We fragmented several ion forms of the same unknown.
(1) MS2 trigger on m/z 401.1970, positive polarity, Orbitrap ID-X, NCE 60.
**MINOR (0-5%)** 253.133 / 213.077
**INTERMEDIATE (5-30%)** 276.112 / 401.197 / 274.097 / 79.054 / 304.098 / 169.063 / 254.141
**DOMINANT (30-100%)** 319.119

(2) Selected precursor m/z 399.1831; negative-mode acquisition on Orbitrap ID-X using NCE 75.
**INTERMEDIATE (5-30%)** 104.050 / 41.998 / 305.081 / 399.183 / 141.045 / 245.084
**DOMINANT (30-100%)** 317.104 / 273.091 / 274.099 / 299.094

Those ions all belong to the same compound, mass 400.1897 from 401.1970 as [M+H]+, 400.1904 from 399.1831 as [M-H]-.
Formula	C24H24N4O2
Fragments	from the [M+H]+ precursor, 319.119 C18H15N4O2+, 276.112 C17H14N3O+, 274.097 C17H12N3O+, 169.063 C10H7N3+, 79.054 C6H7+
Smiles	Cc1ccc(-n2[nH]c3c(cnc4ccc(C(=O)NC5CCCCC5)cc43)c2=O)cc1
